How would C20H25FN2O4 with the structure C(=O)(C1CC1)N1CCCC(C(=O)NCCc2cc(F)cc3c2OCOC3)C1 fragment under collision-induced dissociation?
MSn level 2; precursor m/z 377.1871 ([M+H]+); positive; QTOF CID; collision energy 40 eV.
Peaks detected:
{84.0820, 51} {110.0609, 4} {112.0768, 61} {123.0613, 6} {151.0564, 74}
{152.1079, 63} {168.0827, 16} {180.1031, 57} {250.1250, 4} {261.1404, 5}
{279.1515, 100} {309.1624, 10} {347.1777, 17}
Collision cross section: 183.3
